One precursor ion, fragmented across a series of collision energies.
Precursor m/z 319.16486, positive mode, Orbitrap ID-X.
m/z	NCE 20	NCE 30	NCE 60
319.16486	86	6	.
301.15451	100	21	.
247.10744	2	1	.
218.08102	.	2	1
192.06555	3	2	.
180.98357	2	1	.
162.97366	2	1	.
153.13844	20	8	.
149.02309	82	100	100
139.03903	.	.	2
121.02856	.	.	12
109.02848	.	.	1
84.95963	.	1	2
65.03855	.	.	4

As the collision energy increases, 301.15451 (C17H21N2O3+) gives way to 149.02309 (C8H5O3+) as the dominant ion.
{"adduct": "[M+H]+", "formula": "C17H22N2O4", "smiles": "O=C(c1ccc2c(c1)OCO2)N1CCN(CC(O)C2CC2)CC1"}
